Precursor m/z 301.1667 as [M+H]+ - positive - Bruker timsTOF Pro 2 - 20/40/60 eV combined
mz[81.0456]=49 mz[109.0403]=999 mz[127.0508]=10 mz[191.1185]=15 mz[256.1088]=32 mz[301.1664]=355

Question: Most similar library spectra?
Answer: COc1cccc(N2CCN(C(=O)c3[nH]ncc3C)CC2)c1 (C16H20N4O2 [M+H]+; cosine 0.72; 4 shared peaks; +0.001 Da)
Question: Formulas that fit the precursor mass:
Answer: C16H20N4O2 (+2.7 ppm), C15H25ClN2O2 (-3.4 ppm), C10H22F2N4O4 (-5.0 ppm); 25 CHNOPSFCl formulas within 10 ppm
Question: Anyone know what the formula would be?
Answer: C16H20N4O2
Question: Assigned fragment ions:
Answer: 256.1088 C14H14N3O2+, 109.0403 C5H5N2O+, 81.0456 C4H5N2+
Question: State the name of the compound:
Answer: dimethyl({[4-(1-methyl-1H-imidazole-4-carbonyl)-3,4-dihydro-2H-1,4-benzoxazin-2-yl]methyl})amine
Question: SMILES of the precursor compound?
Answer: CN(C)CC1CN(C(=O)c2cn(C)cn2)c2ccccc2O1
